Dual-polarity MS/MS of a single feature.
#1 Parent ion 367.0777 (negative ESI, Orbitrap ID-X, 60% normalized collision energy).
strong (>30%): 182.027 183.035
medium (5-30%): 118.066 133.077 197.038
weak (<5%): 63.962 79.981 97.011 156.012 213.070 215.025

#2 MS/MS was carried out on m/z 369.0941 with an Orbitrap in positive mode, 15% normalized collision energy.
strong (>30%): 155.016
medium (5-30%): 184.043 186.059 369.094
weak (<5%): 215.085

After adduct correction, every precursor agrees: 368.0850 from 367.0777 as [M-H]-, 368.0868 from 369.0941 as [M+H]+.
Formula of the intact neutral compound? C16H20N2O4S2
Identify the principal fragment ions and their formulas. from the [M-H]- precursor, 197.038 C8H9N2O2S-, 183.035 C8H9NO2S-, 182.027 C8H8NO2S-, 156.012 C6H6NO2S-, 63.962 O2S-
Which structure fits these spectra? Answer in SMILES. Cc1sc(C(=O)O)cc1CN(C)C(C)c1ccc(S(N)(=O)=O)cc1
